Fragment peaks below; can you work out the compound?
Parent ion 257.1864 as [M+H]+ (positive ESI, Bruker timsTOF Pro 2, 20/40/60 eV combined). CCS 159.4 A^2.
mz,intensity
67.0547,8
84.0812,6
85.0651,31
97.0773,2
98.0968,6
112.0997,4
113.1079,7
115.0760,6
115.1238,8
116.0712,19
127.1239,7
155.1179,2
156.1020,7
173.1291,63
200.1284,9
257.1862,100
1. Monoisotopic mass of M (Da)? 256.1787
2. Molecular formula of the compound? C13H24N2O3
3. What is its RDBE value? 3
4. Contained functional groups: amide; secondary amine; piperazine
5. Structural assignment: C1COC(COCC(=O)N2CC(C)NC(C)C2)C1
